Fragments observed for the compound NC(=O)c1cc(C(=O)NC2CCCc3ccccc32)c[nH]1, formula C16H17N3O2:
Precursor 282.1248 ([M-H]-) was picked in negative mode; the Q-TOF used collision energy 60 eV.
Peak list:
mz,intensity,formula
66.036,100,C4H4N-
91.030,59,C5H3N2-
108.033,17,C5H4N2O-
109.041,20,C5H5N2O-
134.036,3,C6H4N3O-
135.042,6,
CCS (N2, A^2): 175.8
